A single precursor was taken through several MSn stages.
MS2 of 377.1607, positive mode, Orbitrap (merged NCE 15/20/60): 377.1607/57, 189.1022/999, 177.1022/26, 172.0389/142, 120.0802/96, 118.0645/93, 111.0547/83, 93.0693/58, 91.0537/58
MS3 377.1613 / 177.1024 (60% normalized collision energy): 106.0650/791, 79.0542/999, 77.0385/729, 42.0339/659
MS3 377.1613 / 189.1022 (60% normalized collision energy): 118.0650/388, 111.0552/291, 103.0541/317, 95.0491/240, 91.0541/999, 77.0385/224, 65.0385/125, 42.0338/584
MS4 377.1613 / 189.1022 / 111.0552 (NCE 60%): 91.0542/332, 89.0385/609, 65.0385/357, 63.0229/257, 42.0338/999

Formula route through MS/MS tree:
C21H21N4O3+, minus C11H8N2O2 gives C10H13N2O+
C21H21N4O3+, minus C10H8N2O2 gives C11H13N2O+, minus C6H6 gives C5H7N2O+
Question: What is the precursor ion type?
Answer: [M+H-H2O]+
Question: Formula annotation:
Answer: C21H22N4O4
Question: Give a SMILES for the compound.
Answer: Cn1cc2c(n1)C(O)CC1(CCN(C(=O)c3ccc(-c4cnco4)cc3)CC1)O2
